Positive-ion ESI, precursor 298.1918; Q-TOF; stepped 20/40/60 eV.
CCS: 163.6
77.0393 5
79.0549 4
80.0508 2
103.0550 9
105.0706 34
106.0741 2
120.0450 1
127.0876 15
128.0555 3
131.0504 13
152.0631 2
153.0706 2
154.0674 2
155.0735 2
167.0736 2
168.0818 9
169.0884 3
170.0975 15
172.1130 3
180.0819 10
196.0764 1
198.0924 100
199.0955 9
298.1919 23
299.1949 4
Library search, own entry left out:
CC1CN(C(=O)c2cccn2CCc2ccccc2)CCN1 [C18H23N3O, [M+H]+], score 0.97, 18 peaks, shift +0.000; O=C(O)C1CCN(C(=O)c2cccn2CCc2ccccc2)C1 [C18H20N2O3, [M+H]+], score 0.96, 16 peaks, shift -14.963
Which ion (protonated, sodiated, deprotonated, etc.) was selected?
[M+H]+
Based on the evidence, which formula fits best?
C18H23N3O
Key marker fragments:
77.0393 = phenyl
Functional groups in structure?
amide; primary amine; benzene ring; pyrrolidine
Please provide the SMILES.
NCC1CCN(C(=O)c2cccn2CCc2ccccc2)C1
